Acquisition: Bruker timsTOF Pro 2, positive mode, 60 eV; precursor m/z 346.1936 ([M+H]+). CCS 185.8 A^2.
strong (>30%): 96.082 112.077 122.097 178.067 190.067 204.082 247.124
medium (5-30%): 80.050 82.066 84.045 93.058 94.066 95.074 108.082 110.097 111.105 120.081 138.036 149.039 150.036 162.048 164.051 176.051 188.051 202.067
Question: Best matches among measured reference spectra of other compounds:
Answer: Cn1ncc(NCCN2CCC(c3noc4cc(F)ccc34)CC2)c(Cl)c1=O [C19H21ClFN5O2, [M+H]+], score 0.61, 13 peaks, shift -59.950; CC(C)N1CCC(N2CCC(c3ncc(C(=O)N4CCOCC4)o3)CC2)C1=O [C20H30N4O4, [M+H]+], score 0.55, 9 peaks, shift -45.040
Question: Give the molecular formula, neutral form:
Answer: C19H24FN3O2
Question: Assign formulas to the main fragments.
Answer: 247.124 C14H16FN2O+, 204.082 C12H11FNO+, 190.067 C11H9FNO+, 178.067 C10H9FNO+, 150.036 C8H5FNO+, 112.077 C6H10NO+, 110.097 C7H12N+, 96.082 C6H10N+
Question: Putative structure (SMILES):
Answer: N1(C(C)C)CCC(N2CCC(c3noc4cc(F)ccc34)CC2)C1=O
